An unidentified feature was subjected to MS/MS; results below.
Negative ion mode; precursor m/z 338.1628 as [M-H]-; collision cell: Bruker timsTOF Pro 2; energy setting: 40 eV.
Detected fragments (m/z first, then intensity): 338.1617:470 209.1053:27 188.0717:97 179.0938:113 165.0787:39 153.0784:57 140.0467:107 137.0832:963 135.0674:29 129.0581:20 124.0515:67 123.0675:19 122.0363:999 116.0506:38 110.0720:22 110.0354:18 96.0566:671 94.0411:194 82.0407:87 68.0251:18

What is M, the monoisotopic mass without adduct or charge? 339.1695
Proposed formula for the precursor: C18H20N5O2-
Annotate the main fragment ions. 179.0938 C8H11N4O-, 153.0784 C6H9N4O-, 137.0832 C6H9N4-, 124.0515 C5H6N3O-, 122.0363 C5H4N3O-, 96.0566 C4H6N3-, 94.0411 C4H4N3-, 82.0407 C3H4N3-
Formula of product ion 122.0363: C5H4N3O-
Neutral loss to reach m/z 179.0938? C10H9NO
Which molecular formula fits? C18H21N5O2
What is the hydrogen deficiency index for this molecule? 11
Substructure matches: amide; benzene ring; indole; morpholine
Structure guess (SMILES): Cn1ncnc1C1COCCN1C(=O)CCc1ccc2[nH]ccc2c1
